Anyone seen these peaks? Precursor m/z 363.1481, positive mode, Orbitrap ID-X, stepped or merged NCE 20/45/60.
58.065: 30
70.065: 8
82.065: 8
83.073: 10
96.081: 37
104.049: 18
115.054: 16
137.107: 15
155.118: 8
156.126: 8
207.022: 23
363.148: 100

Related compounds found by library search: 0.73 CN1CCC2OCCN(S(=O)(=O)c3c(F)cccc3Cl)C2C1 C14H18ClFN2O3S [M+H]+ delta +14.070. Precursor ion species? [M+H]+. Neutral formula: C17H22N4O3S. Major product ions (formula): 207.022 C9H7N2O2S+; 137.107 C8H13N2+; 96.081 C6H10N+; 83.073 C5H9N+; 58.065 C3H8N+. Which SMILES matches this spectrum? CN1CCC2OCCN(S(=O)(=O)c3cnn(-c4ccccc4)c3)C2C1.
